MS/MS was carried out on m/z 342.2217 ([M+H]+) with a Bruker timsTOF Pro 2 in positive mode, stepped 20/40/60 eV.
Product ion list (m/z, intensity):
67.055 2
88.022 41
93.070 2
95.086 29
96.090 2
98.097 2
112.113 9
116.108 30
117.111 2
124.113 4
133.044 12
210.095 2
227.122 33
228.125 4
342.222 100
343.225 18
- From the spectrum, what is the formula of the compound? C17H31N3O2S
- SMILES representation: CC1(C)CN(C2(CNC(=O)C3CSCN3)CCCCC2)CCO1
